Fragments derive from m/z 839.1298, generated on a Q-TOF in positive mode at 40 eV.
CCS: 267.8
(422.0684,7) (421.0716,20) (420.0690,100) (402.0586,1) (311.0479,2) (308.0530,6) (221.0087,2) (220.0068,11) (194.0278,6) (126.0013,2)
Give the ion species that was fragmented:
[2M+H]+
What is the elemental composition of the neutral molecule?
C18H17N3O5S2
Which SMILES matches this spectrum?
CN(C)S(=O)(=O)c1cccc(NC(=O)c2ccc(NC(=O)c3ccco3)s2)c1
